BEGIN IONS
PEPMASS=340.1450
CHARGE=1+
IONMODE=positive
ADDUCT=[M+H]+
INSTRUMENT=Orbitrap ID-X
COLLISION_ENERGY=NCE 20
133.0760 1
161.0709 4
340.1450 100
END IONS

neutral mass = 339.1383
candidate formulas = C19H18FN3O2 (-1.7 ppm), C14H18F5N3O (+2.1 ppm), C12H23F5NO2P (-2.8 ppm), C14H21N5O3S (+3.6 ppm); 27 CHNOPSFCl formulas within 5 ppm
formula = C19H18FN3O2
fragments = 161.0709 C9H9N2O+
smiles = Cn1nccc1-c1ccc(CNC(=O)C2(c3ccc(F)cc3)CC2)o1
